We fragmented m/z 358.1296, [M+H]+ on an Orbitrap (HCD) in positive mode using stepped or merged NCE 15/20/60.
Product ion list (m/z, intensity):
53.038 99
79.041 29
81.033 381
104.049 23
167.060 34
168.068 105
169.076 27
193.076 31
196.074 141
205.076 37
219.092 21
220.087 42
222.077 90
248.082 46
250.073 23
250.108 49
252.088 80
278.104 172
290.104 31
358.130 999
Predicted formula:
C20H15N5O2
Can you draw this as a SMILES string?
C#CCNC(=O)c1cc(-c2cccnc2)nc2c1cnn2Cc1ccco1
